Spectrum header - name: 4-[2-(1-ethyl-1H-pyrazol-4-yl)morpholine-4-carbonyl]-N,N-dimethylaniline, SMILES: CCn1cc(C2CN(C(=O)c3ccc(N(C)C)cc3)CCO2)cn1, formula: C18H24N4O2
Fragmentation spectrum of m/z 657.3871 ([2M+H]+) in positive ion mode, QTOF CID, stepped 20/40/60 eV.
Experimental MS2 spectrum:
{123.056, 127},{148.077, 474},{167.082, 22},
{233.127, 28},{233.132, 38},{242.168, 22},
{329.198, 1000}
Collision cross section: 264.3
